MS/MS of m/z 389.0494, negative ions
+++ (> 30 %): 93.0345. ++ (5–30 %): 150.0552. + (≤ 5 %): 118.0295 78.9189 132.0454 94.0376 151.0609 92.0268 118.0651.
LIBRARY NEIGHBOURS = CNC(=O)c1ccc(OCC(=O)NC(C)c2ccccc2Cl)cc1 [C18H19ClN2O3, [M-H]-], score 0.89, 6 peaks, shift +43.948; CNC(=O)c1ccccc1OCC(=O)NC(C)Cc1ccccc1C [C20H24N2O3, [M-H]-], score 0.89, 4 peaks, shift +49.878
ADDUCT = [M-H]-
FORMULA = C18H19BrN2O3
DIAGNOSTIC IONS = 78.9189 = bromide
SMILES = CC(NC(=O)COc1ccc(C(=O)NC)cc1)c1ccc(Br)cc1
INSTRUMENT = Bruker timsTOF Pro 2
COLLISION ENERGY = 60 eV
CCS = 183.9
